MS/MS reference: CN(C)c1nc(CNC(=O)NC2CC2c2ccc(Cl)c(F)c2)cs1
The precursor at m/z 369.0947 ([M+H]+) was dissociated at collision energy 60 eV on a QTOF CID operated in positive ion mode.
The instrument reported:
       M/Z  intensity
---------------------
  141.0486       1.00
   97.0764       0.53
   70.9955       0.13
   71.0610       0.12
  114.0376       0.08
  134.0530       0.07
  100.0221       0.06
   88.0220       0.04
Ion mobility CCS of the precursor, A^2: 189.2
